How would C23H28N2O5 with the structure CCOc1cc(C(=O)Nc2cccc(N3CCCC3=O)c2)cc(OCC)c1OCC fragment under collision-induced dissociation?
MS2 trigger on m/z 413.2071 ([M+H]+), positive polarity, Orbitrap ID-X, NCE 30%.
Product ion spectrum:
intense, >30%: [183.102 [C10H15O3+],203.082 [C11H11N2O2+],237.112 [C13H17O4+]]
moderate, 5-30%: [127.039,155.070,209.081 [C11H13O4+],211.133 [C12H19O3+],214.097,240.079,385.176 [C21H25N2O5+],395.197 [C23H27N2O4+],413.207 [C23H29N2O5+]]
